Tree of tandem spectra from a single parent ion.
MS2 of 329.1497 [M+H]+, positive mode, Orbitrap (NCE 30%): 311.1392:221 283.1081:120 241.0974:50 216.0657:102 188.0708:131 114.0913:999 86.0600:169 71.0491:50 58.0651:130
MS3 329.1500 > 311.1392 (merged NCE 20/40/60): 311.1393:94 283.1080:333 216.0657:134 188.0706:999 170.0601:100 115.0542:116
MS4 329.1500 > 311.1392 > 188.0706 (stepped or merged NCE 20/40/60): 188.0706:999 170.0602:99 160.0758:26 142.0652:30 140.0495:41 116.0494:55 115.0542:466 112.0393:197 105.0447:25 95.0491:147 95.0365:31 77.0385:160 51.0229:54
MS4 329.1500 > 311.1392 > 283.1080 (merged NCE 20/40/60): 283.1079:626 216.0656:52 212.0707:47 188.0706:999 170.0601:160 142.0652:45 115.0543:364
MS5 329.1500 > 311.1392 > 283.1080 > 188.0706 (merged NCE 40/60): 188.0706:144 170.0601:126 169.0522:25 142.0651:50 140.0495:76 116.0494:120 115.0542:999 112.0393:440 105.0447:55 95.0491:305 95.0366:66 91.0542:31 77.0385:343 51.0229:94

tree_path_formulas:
C18H21N2O4+ -(H2O)-> C18H19N2O3+ -(C7H9NO)-> C11H10NO2+
C18H21N2O4+ -(H2O)-> C18H19N2O3+ -(C2H4)-> C16H15N2O3+ -(C5H5NO)-> C11H10NO2+
FORMULA	C18H20N2O4
SMILES	c1cccc(Oc2ccnc(C(=O)N3CCOCC3CCO)c2)c1
